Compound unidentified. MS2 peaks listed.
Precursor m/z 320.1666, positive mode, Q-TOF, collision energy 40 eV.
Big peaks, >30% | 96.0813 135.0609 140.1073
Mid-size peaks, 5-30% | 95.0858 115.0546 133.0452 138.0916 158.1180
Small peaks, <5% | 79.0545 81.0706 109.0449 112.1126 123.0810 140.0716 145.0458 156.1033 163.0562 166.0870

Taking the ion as [M+H]+, the neutral mass is 320.1666 - 1.0073 = 319.1593 Da.
26 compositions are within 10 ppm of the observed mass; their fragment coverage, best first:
C18H22FNO3 +3.0 ppm, 98%
C12H23FN5O2P +6.2 ppm, 97%
C11H19F2N7O2 +7.8 ppm, 92%
C13H20F3N5O -8.4 ppm, 89%
Tie-break: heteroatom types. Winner C18H22FNO3 (+3.0 ppm, RDBE 8); runner-up C12H23FN5O2P needs more element kinds.
Observed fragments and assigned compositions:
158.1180 C8H16NO2+, loss of C10H7FO
140.1073 C8H14NO+, loss of C10H9FO2
138.0916 C8H12NO+, loss of C10H11FO2
135.0609 C9H8F+, loss of C9H15NO3
133.0452 C9H6F+, loss of C9H17NO3
123.0810 C8H11O+, loss of C10H12FNO2
115.0546 C9H7+, loss of C9H16FNO3
96.0813 C6H10N+, loss of C12H13FO3
95.0858 C7H11+, loss of C11H12FNO3
The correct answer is 3-{1-[4-(4-fluorophenyl)but-3-enoyl]piperidin-3-yl}propanoic acid, C18H22FNO3, SMILES O=C(O)CCC1CCCN(C(=O)CC=Cc2ccc(F)cc2)C1.
